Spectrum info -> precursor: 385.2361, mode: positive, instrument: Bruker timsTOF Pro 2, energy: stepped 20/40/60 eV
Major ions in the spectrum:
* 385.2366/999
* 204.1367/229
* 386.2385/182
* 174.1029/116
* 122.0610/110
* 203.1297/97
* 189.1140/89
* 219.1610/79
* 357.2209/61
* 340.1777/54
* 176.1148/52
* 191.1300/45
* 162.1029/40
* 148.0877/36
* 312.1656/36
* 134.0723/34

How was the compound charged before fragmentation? [M+H]+
Molecular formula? C20H28N6O2
Elucidated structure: Cc1nc(C(=O)N2CCc3c(C)noc3C2)nc(N2CCC(N(C)C)C2)c1C
